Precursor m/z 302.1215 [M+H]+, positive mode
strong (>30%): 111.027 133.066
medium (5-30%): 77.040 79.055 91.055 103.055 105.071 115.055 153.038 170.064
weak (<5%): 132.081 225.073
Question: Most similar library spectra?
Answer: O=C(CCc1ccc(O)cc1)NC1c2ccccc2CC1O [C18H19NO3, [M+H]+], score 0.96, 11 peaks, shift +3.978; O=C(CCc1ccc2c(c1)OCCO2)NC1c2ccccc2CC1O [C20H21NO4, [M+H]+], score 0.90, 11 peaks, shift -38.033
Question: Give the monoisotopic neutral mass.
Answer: 301.1136
Question: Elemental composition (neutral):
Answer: C17H19NO2S
Question: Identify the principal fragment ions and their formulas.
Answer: 170.064 C8H12NOS+; 153.038 C8H9OS+; 133.066 C9H9O+; 111.027 C6H7S+; 105.071 C8H9+
Question: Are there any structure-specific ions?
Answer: 91.055 = benzyl/tropylium, 77.040 = phenyl
Question: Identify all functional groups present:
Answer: amide, alcohol, benzene ring, thiophene
Question: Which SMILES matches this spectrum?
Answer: Cc1ccc(CCC(=O)NC2c3ccccc3CC2O)s1
Question: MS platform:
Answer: Bruker timsTOF Pro 2
Question: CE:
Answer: stepped 20/40/60 eV
Question: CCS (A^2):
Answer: 165.8
